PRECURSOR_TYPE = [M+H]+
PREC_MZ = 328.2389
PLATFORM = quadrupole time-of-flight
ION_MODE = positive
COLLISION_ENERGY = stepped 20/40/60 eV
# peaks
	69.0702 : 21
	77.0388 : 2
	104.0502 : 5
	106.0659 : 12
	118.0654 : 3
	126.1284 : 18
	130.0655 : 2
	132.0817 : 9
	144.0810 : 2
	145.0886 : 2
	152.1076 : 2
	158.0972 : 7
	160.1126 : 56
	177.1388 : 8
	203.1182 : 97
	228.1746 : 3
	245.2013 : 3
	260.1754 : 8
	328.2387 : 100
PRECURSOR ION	C20H30N3O+
FRAGMENTS	260.1754 C15H22N3O+; 203.1182 C12H15N2O+; 177.1388 C11H17N2+; 160.1126 C11H14N+; 132.0817 C9H10N+; 126.1284 C8H16N+; 106.0659 C7H8N+; 69.0702 C5H9+
FORMULA	C20H29N3O
GROUPS	aniline nitrogen, urea, benzene ring, piperidine
SMILES	CC(C1CC1)N(C(=O)NC1CCN(c2ccccc2)CC1)C1CC1
NAME	3-cyclopropyl-3-(1-cyclopropylethyl)-1-(1-phenylpiperidin-4-yl)urea
